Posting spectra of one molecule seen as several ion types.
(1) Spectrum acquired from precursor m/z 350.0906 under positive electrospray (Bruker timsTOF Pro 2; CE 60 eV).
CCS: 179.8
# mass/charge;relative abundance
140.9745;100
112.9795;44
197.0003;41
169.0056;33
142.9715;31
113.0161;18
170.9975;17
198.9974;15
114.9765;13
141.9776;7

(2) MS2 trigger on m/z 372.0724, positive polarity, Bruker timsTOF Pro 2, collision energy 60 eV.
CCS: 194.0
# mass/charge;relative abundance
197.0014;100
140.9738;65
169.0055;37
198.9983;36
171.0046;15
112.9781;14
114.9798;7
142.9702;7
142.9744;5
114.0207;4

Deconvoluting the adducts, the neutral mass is 349.0833 from 350.0906 as [M+H]+, 349.0832 from 372.0724 as [M+Na]+.
Best-fit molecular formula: C16H16ClN3O4. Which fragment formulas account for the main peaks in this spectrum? from the [M+H]+ precursor, 197.0003 C9H6ClO3+; 169.0056 C8H6ClO2+; 140.9745 C6H2ClO2+; 113.0161 C6H6Cl+; 112.9795 C5H2ClO+. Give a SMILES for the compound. Cc1nc(C2CCCN2C(=O)c2cc(Cl)c3c(c2)OCCO3)no1.
